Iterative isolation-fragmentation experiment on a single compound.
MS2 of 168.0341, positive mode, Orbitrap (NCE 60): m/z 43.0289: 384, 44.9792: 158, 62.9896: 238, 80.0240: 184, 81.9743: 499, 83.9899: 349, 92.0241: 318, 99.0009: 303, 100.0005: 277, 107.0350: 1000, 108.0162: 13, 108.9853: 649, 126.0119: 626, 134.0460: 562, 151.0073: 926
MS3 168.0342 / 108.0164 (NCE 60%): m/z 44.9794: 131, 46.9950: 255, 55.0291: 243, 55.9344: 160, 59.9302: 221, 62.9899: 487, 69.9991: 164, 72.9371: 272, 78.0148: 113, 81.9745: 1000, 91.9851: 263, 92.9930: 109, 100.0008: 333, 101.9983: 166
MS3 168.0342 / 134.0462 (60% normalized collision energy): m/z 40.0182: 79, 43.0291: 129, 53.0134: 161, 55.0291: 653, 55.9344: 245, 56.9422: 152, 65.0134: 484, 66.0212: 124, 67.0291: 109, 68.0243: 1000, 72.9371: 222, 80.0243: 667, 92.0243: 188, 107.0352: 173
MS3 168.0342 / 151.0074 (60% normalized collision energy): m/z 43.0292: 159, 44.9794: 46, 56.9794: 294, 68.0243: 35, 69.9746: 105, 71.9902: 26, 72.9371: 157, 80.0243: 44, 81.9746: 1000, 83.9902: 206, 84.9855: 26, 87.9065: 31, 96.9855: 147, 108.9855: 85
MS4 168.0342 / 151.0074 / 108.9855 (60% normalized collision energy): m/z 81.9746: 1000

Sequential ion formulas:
C5H6N5S+, minus H2S gives C5H4N5+
C5H6N5S+, minus H3N gives C5H3N4S+, minus CH2N2 gives C4HN2S+
{"adduct": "[M+H]+", "formula": "C5H5N5S", "class": "Organoheterocyclic compounds > Imidazopyrimidines > Purines and purine derivatives", "name": "6-Thioguanine", "smiles": "c12nc[nH]c1c(S)nc(N)n2", "reported_from": "Paris polyphylla"}
